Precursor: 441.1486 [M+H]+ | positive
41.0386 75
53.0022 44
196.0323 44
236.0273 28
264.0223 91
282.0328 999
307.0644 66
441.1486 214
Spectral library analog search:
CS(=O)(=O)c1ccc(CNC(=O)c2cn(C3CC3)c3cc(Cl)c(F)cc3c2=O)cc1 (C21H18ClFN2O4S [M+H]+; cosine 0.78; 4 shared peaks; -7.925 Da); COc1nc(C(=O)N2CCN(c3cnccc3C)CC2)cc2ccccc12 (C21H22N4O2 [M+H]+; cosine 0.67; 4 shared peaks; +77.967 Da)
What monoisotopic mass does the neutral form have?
440.1415
Formula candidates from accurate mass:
C18H27F3N2O3S2 (-0.4 ppm), C23H22ClFN4O2 (-0.5 ppm), C10H21ClF4N10O3 (-2.2 ppm), C16H32F3O4PS2 (-4.2 ppm); 128 CHNOPSFCl formulas within 5 ppm
Formula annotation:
C23H22ClFN4O2
Exercise: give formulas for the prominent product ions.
307.0644 C15H13ClFN2O2+; 264.0223 C13H8ClFNO2+; 196.0323 C10H8ClFN+; 53.0022 C3HO+; 41.0386 C3H5+
Tentative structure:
Clc1cc2c(cc1F)c(=O)c(C(=O)N1CCN(c3cnccc3C)CC1)cn2C1CC1
Instrument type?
Orbitrap ID-X, MSn scans merged into one pseudo-MS2
Which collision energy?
stepped or merged NCE 20/30/40/60
